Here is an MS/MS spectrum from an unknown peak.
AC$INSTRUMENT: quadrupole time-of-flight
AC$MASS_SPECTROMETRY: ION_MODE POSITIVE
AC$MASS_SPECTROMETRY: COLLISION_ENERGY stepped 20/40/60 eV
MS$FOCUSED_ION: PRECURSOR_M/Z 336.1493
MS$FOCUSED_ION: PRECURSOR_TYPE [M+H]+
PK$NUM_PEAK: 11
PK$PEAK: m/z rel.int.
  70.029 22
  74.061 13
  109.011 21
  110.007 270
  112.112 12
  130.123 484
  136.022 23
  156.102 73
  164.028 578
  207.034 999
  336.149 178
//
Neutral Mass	335.1416
Precursor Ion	C15H22N5O2S+
Fragments	207.034 C8H7N4OS+; 164.028 C7H6N3S+; 156.102 C8H14NO2+; 130.123 C7H16NO+
Formula	C15H21N5O2S
Rdbe	8
Groups	urea; morpholine; thiophene
Name	2-propyl-N-{[3-(thiophen-2-yl)-1H-1,2,4-triazol-5-yl]methyl}morpholine-4-carboxamide
Smiles	CCCC1CN(C(=O)NCc2nc(-c3cccs3)n[nH]2)CCO1
